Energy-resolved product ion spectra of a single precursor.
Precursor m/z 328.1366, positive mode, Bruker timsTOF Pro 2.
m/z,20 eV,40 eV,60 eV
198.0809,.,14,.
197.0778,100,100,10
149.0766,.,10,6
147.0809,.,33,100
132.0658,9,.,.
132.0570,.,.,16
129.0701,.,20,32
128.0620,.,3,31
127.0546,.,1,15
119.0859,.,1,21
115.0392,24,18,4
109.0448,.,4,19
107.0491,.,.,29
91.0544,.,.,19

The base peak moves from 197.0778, C11H11F2O+, at the lowest energy to 147.0809, C10H11O+, at the highest.
Ionization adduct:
[M+H]+
Major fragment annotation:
197.0778 C11H11F2O+; 147.0809 C10H11O+; 132.0570 C9H8O+; 129.0701 C10H9+; 128.0620 C10H8+; 127.0546 C10H7+; 119.0859 C9H11+; 115.0392 C5H7O3+
Chemical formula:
C16H19F2NO4
Propose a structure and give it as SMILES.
COC(=O)CCC(=O)NC1CCCc2cc(OC(F)F)ccc21
